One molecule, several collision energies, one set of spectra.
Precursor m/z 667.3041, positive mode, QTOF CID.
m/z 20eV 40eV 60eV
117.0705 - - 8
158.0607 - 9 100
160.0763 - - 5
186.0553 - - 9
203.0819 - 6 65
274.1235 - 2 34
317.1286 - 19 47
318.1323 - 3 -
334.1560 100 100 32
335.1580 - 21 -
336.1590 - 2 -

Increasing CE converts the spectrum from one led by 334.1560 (C20H20N3O2+) to one led by 158.0607 (C10H8NO+).
adduct	[2M+H]+
fragments	334.1560 C20H20N3O2+; 317.1286 C20H17N2O2+; 274.1235 C19H16NO+; 203.0819 C11H11N2O2+; 158.0607 C10H8NO+
formula	C20H19N3O2
smiles	Cn1cc(C(=O)N2CCc3c(cccc3C(N)=O)C2)c2ccccc21
name	2-(1-methyl-1H-indole-3-carbonyl)-1,2,3,4-tetrahydroisoquinoline-5-carboxamide
